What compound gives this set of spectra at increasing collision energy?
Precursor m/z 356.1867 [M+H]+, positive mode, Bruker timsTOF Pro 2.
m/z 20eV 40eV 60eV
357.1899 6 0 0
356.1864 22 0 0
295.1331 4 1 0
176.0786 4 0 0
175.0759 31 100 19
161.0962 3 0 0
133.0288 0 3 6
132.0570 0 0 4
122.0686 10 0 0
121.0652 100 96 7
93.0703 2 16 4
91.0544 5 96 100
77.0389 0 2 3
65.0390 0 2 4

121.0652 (C8H9O+) is most intense at low collision energy but is overtaken by 91.0544 (C7H7+) at high collision energy.
Q: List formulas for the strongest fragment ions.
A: 175.0759 C11H11O2+, 121.0652 C8H9O+, 93.0703 C7H9+, 91.0544 C7H7+
Q: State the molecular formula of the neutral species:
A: C21H25NO4
Q: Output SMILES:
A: COc1ccccc1CN(CCO)C(=O)c1ccc2c(c1)C(C)(C)CO2
